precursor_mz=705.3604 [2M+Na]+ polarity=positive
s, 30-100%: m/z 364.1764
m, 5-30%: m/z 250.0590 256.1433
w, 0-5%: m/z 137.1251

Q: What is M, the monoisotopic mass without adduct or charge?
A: 341.1852
Q: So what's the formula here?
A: C18H23N5O2
Q: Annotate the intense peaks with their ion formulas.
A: 250.0590 C12H9N3NaO2+
Q: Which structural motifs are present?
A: amide; tertiary amine; benzene ring; pyrazole
Q: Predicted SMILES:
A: Cc1cc(C(=O)Nc2ccccc2C(=O)N2CCCN(C)CC2)[nH]n1
Q: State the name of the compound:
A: 3-methyl-N-[2-(4-methyl-1,4-diazepane-1-carbonyl)phenyl]-1H-pyrazole-5-carboxamide
Q: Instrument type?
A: Bruker timsTOF Pro 2
Q: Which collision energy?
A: 60 eV
Q: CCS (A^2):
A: 264.8
